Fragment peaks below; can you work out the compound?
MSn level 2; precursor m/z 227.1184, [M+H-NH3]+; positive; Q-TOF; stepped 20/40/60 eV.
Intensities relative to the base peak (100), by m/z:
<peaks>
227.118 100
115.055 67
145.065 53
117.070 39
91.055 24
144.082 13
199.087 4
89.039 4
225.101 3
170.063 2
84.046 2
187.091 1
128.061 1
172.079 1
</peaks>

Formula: C14H17N3O
Smiles: NCCCc1noc(-c2ccc3c(c2)CCC3)n1
